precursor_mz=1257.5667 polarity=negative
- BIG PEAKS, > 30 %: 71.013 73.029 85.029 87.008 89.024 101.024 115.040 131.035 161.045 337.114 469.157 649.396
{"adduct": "[M+Cl]-", "neutral_mass": "1222.5982", "formula": "C58H94O27", "class": "Lipids and lipid-like molecules / Prenol lipids", "np_class": "Terpenoids > Triterpenoids", "groups": "ester; alcohol; glycoside", "smiles": "OC1COC(OC2C(C)OC(OC3C(OC(=O)C45CCC(C)(C)CC4C4=CCC6C7(C)CC(O)C(OC8OC(CO)C(O)C(O)C8O)C(C)(CO)C7CCC6(C)C4(C)CC5)OC(CO)C(O)C3O)C(O)C2OC2OCC(O)(CO)C2O)C(O)C1O", "name": "Polygalasaponin V", "instrument": "Orbitrap ID-X", "collision_energy": "stepped or merged NCE 20/30/60"}
